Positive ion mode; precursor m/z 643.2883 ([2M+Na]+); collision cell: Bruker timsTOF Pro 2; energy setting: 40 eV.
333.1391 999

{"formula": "C16H20F2N2O2"}
